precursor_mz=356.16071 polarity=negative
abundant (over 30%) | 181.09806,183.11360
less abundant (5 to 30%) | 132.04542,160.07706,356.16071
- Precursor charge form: [M-H]-
- State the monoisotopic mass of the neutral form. 357.1689
- Assigned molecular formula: C19H23N3O4
- What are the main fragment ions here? 183.11360 C9H15N2O2-, 181.09806 C9H13N2O2-, 160.07706 C10H10NO-, 132.04542 C8H6NO-
- What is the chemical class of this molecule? Pyrroloindoles
- Proposed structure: CC(=O)N1c2ccccc2C2(O)CC3C(=O)NC(CC(C)C)C(=O)N3C12
- Identify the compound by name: Protubonine A
- Instrument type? Orbitrap ID-X
- CE: NCE 30%
